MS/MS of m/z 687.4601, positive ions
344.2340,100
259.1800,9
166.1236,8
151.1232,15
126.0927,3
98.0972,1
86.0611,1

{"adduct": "[2M+H]+", "formula": "C20H29N3O2", "precursor_ion": "C40H59N6O4+", "smiles": "C1CC(C(=O)Nc2cccc(N(C)C)c2C)CCC1NC(=O)C1CC1", "instrument": "Bruker timsTOF Pro 2", "collision_energy": "stepped 20/40/60 eV", "ccs": "274.1"}
